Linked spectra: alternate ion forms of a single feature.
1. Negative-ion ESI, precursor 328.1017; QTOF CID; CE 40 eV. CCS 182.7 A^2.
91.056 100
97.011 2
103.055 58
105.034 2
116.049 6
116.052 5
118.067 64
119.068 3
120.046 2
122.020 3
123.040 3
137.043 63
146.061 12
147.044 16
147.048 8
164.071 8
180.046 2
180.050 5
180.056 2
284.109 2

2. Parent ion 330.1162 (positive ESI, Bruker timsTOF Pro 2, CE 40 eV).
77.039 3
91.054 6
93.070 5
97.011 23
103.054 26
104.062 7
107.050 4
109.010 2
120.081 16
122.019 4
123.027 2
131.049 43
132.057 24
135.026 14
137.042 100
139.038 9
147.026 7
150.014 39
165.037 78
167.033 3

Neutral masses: 329.1090 from 328.1017 as [M-H]-; 329.1089 from 330.1162 as [M+H]+.
1. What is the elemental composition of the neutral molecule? C18H19NO3S
2. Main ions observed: from the [M-H]- precursor, 147.044 C9H7O2-; 137.043 C8H9S-; 118.067 C8H8N-; 103.055 C8H7-; 91.056 C7H7-
3. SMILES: Cc1ccsc1C1CC1C(=O)NC(Cc1ccccc1)C(=O)O
